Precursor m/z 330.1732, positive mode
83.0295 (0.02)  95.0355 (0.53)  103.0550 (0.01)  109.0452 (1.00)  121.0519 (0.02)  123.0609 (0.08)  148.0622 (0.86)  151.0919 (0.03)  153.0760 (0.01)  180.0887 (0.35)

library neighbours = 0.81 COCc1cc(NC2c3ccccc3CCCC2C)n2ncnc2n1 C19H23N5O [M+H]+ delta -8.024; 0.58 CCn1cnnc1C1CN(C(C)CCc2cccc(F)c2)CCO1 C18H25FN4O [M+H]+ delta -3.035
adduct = [M+H]+
formula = C17H20FN5O
fragments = 180.0887 C7H10N5O+; 151.0919 C10H12F+; 148.0622 C6H6N5+; 123.0609 C8H8F+; 109.0452 C7H6F+
smiles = COCc1cc(NCC(C)(C)c2ccc(F)cc2)n2ncnc2n1
instrument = Bruker timsTOF Pro 2
collision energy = 40 eV
ccs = 172.8
